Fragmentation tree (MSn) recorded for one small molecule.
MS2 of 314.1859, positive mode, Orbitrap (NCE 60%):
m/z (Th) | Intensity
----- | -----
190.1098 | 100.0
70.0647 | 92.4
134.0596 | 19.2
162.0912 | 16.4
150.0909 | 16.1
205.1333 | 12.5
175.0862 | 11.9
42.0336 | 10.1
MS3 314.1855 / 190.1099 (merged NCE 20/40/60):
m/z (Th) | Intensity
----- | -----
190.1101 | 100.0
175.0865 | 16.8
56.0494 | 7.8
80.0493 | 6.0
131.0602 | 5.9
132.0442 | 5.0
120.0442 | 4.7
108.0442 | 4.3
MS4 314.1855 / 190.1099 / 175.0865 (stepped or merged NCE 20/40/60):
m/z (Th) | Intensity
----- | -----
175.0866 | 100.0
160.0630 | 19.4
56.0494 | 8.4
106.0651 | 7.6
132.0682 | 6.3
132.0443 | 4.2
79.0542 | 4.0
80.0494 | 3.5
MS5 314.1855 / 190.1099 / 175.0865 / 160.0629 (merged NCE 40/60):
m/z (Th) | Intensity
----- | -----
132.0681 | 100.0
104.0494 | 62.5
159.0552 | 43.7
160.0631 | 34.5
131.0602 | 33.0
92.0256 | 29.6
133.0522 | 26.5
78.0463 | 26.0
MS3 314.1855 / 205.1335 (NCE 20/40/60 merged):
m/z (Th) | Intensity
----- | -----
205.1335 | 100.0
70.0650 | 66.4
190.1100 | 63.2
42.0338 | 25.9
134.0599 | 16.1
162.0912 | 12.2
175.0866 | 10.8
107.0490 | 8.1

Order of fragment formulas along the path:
C18H24N3O2+, minus C7H10NO gives C11H14N2O+, minus CH3 gives C10H11N2O+, minus CH3 gives C9H8N2O+
C18H24N3O2+, minus C6H7NO gives C12H17N2O+
Question: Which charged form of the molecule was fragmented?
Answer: [M+H]+
Question: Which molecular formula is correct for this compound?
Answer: C18H23N3O2
Question: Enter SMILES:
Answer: COc1ccccc1N1CCN(Cc2cc(C3CC3)on2)CC1
